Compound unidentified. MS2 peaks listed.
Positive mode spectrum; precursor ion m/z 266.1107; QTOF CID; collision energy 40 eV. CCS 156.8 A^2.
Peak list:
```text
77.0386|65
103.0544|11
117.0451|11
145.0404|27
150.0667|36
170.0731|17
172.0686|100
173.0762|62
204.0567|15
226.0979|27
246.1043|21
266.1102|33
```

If [M+H]+ is correct, the neutral compound is 266.1107 - 1.0073 = 265.1034 Da.
There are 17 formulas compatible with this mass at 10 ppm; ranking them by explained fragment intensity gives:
C13H13F2N3O +2.8 ppm, 93%
C5H15ClF3N7 +1.8 ppm, 88%
C8H11N9O2 -0.6 ppm, 79%
C15H17ClFN +0.3 ppm, 74%
C16H12FN3 +7.2 ppm, 73%
Preferred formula C13H13F2N3O -- +2.8 ppm, RDBE 8, strongest fragment support.
Annotated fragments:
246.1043 C13H13FN3O+, loss of hydrogen fluoride (FH)
226.0979 C13H12N3O+, loss of F2H2
204.0567 C10H7FN3O+, loss of C3H7F
172.0686 C7H8F2N3+, loss of C6H6O
170.0731 C7H9FN3O+, loss of C6H5F
150.0667 C7H8N3O+, loss of C6H6F2
77.0386 C6H5+, loss of C7H9F2N3O; phenyl
Annotation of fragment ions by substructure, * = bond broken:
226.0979 *C(*)(Oc1ccccc1)c1nnc2n1CCCC2
172.0686 *C(F)(F)c1nnc2n1CCCC2
77.0386 *c1ccccc1
The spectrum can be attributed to 3-[difluoro(phenoxy)methyl]-5H,6H,7H,8H-[1,2,4]triazolo[4,3-a]pyridine, C13H13F2N3O, FC(F)(Oc1ccccc1)c1nnc2n1CCCC2.
